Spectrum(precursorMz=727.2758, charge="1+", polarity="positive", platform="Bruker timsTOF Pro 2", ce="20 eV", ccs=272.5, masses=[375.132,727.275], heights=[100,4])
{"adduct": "[2M+Na]+", "neutral_mass": "352.1423", "formula": "C20H20N2O4"}
